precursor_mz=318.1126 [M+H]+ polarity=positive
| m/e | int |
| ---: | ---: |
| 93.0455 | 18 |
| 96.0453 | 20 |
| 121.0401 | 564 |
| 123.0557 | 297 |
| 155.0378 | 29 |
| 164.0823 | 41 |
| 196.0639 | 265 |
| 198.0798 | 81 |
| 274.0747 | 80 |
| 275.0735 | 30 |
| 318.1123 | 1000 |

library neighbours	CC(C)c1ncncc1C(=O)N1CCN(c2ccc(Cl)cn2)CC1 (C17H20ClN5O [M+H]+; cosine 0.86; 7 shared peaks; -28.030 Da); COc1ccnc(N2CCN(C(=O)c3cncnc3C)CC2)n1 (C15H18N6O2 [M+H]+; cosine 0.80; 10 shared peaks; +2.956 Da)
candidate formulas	C15H16ClN5O (+3.1 ppm), C8H18F2N5O4P (-3.5 ppm), C13H12FN7O2 (+5.3 ppm), C11H22F2NO3PS (+8.6 ppm); 52 CHNOPSFCl formulas within 10 ppm
formula	C15H16ClN5O
smiles	Cc1ncncc1C(=O)N1CCN(c2ccc(Cl)cn2)CC1
name	5-[4-(5-chloropyridin-2-yl)piperazine-1-carbonyl]-4-methylpyrimidine
instrument	Bruker timsTOF Pro 2
collision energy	20 eV
ccs	175.9
